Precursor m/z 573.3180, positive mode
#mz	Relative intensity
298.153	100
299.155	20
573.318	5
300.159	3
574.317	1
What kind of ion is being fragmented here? [2M+Na]+. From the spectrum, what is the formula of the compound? C15H21N3O2. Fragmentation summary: 298.153 C15H21N3NaO2+. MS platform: Bruker timsTOF Pro 2. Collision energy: 20 eV. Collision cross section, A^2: 244.1.
